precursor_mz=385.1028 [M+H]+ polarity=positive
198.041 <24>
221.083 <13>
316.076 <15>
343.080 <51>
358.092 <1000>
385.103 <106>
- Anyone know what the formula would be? C18H11F3N6O
- Please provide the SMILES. c1cc(Oc2cc(C(F)(F)F)nc(-c3cccnc3)n2)ccc1-n1cncn1
- Instrument: Bruker timsTOF Pro 2
- CE: 40 eV
- CCS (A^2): 186.8
